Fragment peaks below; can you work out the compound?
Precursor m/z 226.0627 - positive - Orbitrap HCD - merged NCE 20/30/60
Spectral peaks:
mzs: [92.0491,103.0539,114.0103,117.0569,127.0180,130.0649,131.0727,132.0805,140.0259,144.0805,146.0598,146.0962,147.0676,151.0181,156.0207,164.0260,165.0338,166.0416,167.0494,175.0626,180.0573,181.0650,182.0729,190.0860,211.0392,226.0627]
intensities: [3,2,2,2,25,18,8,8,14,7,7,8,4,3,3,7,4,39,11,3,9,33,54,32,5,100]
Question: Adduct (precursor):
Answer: [M+H]+
Question: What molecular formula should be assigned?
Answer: C11H12ClNO2
Question: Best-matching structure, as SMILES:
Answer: CC1(C)C(C(=O)O)C1c1ccncc1Cl
